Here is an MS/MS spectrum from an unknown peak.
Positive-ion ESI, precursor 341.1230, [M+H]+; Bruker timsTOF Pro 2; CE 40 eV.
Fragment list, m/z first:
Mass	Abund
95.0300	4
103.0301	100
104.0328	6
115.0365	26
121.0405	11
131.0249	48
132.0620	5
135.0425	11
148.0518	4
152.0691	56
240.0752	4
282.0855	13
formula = C15H15F3N4O2
smiles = CC(=O)NC1CCC(C(F)(F)F)N(C(=O)c2ccc(C#N)cn2)C1
